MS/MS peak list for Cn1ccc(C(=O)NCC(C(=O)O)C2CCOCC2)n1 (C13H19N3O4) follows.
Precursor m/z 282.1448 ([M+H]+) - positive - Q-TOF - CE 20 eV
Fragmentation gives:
#MZ	intensity	assignment
67.055	2.1	C5H7+
93.070	3.3	C7H9+
95.050	62.5	C6H7O+
95.086	12.0	C7H11+
97.065	3.8	C6H9O+
109.040	53.6	C5H5N2O+
126.067	15.8	C5H8N3O+
138.066	78.0	C6H8N3O+
139.076	100.0	C8H11O2+
157.086	5.2	C8H13O3+
236.139	2.6	C12H18N3O2+
246.124	3.0	C13H16N3O2+
264.134	61.5	C13H18N3O3+
282.146	3.6	C13H20N3O4+
CCS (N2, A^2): 165.0
